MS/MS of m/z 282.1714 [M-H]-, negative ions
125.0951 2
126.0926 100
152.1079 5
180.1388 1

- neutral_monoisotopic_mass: 283.1784
- Which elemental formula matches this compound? C15H25NO4
- SMILES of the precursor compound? O=C(O)CCN(CC1CCCO1)C(=O)C1CCCCC1
- Which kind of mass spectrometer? Bruker timsTOF Pro 2
- Which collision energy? 60 eV
- Collision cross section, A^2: 174.2
